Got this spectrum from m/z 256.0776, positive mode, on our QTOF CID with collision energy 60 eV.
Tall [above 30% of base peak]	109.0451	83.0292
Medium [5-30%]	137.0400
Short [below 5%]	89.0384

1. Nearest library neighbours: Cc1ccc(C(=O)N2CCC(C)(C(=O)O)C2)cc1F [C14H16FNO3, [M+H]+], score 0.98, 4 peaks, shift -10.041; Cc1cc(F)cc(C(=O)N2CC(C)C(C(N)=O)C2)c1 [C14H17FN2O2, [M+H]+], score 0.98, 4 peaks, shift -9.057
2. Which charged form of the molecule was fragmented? [M+H-NH3]+
3. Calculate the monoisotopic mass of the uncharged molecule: 272.0961
4. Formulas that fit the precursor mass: C15H13FN2O2 (+2.8 ppm), C7H17FN4O4S (+5.2 ppm), C11H22Cl2O3 (+8.4 ppm); 29 CHNOPSFCl formulas within 10 ppm
5. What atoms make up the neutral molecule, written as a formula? C15H13FN2O2
6. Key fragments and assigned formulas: 137.0400 C8H6FO+; 109.0451 C7H6F+; 89.0384 C7H5+
7. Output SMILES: Cc1c(F)cccc1C(=O)Nc1cccc(C(N)=O)c1
